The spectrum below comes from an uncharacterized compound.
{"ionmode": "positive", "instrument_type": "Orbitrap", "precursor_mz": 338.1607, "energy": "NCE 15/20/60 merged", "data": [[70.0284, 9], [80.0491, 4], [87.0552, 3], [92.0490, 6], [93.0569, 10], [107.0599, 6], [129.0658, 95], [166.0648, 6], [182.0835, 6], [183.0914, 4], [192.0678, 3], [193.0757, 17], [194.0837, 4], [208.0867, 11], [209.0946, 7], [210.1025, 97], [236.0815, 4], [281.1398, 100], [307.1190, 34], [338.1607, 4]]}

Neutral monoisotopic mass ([M+H]+): 338.1607 - 1.0073 = 337.1534 Da
Q: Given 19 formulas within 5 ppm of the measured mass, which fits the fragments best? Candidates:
C10H23N7O4S +0.6 ppm, 79%
C18H19N5O2 -1.3 ppm, 100%
C9H21FN9O2P -1.7 ppm, 99%
C11H24F4N3O2P -2.4 ppm, 63%
C15H20FN5O3 -4.7 ppm, 67%
The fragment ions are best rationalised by C18H19N5O2 (delta -1.3 ppm, RDBE 12).
With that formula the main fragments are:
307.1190 C17H15N4O2+, loss of methylamine (CH5N)
281.1398 C16H17N4O+, loss of C2H3NO
210.1025 C13H12N3+, loss of C5H8N2O2
209.0946 C13H11N3+, loss of C5H9N2O2
208.0867 C13H10N3+, loss of C5H10N2O2
193.0757 C13H9N2+, loss of C5H11N3O2
129.0658 C5H9N2O2+, loss of C13H11N3
93.0569 C6H7N+, loss of C12H13N4O2
70.0284 C3H4NO+, loss of C15H16N4O
Here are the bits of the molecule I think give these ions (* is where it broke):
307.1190 *C(=O)NCCC(=O)Nc1ccc(-n2ncc3ccccc32)cc1
281.1398 *NCCC(=O)Nc1ccc(-n2ncc3ccccc32)cc1
210.1025 *Nc1ccc(-n2ncc3ccccc32)cc1
209.0946 *Nc1ccc(-n2ncc3ccccc32)cc1
Solution: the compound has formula C18H19N5O2 and SMILES CNC(=O)NCCC(=O)Nc1ccc(-n2ncc3ccccc32)cc1.
